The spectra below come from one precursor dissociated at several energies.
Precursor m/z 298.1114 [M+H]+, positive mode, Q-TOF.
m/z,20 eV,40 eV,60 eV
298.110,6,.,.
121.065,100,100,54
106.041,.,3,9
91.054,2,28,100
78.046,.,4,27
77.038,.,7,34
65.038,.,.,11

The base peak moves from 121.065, C8H9O+, at the lowest energy to 91.054, C7H7+, at the highest.
MolecularFormula: C14H19NO4S. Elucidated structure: C(c1cccc(OC)c1)N(C)C(=O)C1CCS(=O)(=O)C1.
